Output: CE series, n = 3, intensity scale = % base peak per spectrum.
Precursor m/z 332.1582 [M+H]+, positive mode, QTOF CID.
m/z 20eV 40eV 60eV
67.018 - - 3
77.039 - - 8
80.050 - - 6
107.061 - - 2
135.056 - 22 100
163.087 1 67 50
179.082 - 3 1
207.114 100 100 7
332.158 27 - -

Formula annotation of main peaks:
207.114 C11H15N2O2+; 163.087 C9H11N2O+
Assigned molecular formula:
C15H20F3N3O2
Report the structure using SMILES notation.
CCn1nc(C(=O)N2CC(C(F)(F)F)C2)c2c1C(C)OC(C)C2
